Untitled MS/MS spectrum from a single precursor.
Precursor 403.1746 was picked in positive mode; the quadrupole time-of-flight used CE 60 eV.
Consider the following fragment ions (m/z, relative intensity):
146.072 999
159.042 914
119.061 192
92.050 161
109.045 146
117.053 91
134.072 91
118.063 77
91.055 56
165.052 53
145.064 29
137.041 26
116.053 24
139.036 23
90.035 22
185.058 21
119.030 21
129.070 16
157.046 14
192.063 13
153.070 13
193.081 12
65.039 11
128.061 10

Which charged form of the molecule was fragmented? [M+H]+. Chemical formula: C21H21F3N4O. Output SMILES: Cc1cnc2c(cnn2CC(=O)NCC2(c3cccc(C(F)(F)F)c3)CCC2)c1.
